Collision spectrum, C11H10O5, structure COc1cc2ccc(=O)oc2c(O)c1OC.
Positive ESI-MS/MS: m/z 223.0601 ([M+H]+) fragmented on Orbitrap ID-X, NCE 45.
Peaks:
Intense, >30% | 107.049	162.031 [C9H6O3+]	190.026 [C10H6O4+]	207.029 [C10H7O5+]
Moderate, 5-30% | 78.046	105.034	106.041	134.036 [C8H6O2+]	135.044 [C8H7O2+]	163.039 [C9H7O3+]	178.026 [C9H6O4+]	179.034 [C9H7O4+]	180.042 [C9H8O4+]	208.037 [C10H8O5+]	223.061 [C11H11O5+]
Faint, <5% | 79.054	133.028 [C8H5O2+]	152.047	193.013 [C9H5O5+]
